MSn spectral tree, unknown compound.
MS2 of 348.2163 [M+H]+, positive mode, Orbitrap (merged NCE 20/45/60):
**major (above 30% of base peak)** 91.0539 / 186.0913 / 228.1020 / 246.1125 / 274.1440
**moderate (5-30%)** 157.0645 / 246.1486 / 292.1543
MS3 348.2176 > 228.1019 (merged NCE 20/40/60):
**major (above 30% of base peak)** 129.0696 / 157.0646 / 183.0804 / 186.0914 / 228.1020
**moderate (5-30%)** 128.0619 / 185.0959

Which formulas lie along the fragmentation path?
C20H30NO4+ -(C6H16O2)-> C14H14NO2+
formula	C20H29NO4
smiles	CCOC(=O)C1(Cc2ccccc2)CCCN(C(=O)OC(C)(C)C)C1
